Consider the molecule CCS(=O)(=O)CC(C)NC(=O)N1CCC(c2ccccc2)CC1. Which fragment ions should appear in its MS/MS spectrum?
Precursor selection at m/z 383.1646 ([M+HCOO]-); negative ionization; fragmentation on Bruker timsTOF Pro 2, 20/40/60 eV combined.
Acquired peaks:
# BIG PEAKS, above 30% of base peak
337.1590
# MID-SIZE PEAKS, 5-30%
107.0176 / 93.0022 / 78.9864
